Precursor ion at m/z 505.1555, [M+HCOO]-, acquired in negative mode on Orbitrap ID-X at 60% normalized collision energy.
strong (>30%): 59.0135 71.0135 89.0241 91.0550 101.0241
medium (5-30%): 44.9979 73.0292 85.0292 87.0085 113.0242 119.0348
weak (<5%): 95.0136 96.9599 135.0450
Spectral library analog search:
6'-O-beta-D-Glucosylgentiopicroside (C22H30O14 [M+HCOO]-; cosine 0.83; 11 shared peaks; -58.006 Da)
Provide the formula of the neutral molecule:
C20H28O12
What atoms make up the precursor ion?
C21H29O14-
What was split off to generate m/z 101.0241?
C17H24O11
Assign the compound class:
Carbohydrates and carbohydrate conjugates
What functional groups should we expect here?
ester, alcohol, glycoside, benzene ring
Give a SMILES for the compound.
O=C(Cc1ccccc1)OCC1OC(OC2OC(CO)C(O)C(O)C2O)C(O)C(O)C1O
